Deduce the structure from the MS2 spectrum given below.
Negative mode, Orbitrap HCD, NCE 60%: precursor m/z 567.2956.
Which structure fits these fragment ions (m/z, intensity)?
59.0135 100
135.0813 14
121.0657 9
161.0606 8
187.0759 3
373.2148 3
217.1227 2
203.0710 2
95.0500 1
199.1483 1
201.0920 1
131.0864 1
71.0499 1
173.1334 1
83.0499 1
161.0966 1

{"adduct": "[M-H]-", "formula": "C33H44O8", "class": "Lipids and lipid-like molecules > Steroids and steroid derivatives > Steroid esters", "smiles": "CC(=O)OC1CC2(C)C(CCC3C4(C)C=CC(=O)C(C)C4C(OC(C)=O)C(=O)C32C)C1=C(CCC=C(C)C)C(=O)O", "name": "helvolic acid"}
